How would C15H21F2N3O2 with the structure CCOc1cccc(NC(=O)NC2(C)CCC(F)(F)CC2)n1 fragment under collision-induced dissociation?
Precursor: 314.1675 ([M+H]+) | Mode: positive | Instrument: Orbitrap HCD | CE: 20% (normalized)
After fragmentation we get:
111.055 (3), 139.086 (13), 154.061 (2), 165.066 (18), 182.092 (100), 314.167 (44)
